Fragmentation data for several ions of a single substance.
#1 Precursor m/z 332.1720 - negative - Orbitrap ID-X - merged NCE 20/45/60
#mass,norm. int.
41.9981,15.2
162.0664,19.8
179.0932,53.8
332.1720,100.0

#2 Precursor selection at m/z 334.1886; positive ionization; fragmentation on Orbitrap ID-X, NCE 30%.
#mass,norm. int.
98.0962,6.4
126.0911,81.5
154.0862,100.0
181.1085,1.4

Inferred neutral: 333.1793 from 332.1720 as [M-H]-, 333.1813 from 334.1886 as [M+H]+
FORMULA	C16H23N5O3
FRAGMENTS	from the [M-H]- precursor, 179.0932 C8H11N4O-, 162.0664 C8H8N3O-, 41.9981 CNO-
SMILES	O=C(CN1CCCCCC1=O)NC1CCN(c2ncc[nH]c2=O)C1
